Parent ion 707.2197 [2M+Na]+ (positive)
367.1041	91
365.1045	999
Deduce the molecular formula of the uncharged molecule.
C17H18N4O2S
Instrument:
Bruker timsTOF Pro 2
Which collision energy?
20 eV
CCS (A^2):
261.1
